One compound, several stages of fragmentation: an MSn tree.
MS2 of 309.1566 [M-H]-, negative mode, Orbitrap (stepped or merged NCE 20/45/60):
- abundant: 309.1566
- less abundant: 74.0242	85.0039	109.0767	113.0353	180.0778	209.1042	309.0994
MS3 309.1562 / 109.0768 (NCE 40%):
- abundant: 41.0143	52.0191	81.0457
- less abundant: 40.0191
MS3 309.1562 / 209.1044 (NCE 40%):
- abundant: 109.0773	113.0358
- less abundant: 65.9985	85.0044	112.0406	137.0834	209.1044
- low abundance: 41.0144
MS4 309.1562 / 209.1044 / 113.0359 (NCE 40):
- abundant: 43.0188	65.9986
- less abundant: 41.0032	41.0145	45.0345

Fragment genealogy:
C14H21N4O4-, minus C5H8O2 gives C9H13N4O2-
From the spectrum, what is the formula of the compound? C14H22N4O4
Write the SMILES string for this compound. CCCOCC(=O)N1CCCC1c1n[nH]nc1C(=O)OCC
